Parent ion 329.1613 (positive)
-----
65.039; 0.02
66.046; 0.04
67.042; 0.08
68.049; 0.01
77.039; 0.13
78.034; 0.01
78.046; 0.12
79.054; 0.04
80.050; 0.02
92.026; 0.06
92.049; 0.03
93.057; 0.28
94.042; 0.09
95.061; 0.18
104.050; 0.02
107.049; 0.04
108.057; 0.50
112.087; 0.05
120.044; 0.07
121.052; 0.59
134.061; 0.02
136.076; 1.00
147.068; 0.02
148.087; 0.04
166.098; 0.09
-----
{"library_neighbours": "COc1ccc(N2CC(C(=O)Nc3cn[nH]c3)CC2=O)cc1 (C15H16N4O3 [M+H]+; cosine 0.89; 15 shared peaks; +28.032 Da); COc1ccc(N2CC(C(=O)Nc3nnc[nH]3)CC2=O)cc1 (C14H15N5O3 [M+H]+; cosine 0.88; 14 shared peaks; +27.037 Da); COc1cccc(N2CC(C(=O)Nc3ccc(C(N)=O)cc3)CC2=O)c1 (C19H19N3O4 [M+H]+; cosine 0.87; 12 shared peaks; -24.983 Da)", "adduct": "[M+H]+", "candidate_formulas": "C16H28Cl2F2 (+1.3 ppm), C17H20N4O3 (+1.5 ppm), C11H21N8O2P (+4.6 ppm); 44 CHNOPSFCl formulas within 10 ppm", "formula": "C17H20N4O3", "smiles": "COc1ccc(N2CC(C(=O)Nc3c(C)n[nH]c3C)CC2=O)cc1", "instrument": "Bruker timsTOF Pro 2", "collision_energy": "60 eV", "ccs": "183.8"}
